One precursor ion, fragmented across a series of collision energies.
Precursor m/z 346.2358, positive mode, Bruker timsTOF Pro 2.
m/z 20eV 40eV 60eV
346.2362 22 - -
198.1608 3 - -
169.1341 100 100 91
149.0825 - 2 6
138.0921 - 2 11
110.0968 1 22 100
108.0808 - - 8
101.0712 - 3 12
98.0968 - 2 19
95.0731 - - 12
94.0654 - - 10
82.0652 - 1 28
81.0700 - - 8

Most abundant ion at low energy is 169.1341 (C9H17N2O+); at high energy it is 110.0968 (C7H12N+).
ADDUCT	[M+H]+
FRAGMENTS	169.1341 C9H17N2O+, 138.0921 C8H12NO+, 110.0968 C7H12N+, 101.0712 C4H9N2O+, 98.0968 C6H12N+, 95.0731 C6H9N+, 94.0654 C6H8N+, 82.0652 C5H8N+
FORMULA	C17H27N7O
SMILES	CNC(=O)CN1CCC(CN(C)c2c(C)c(C)nc3ncnn23)CC1
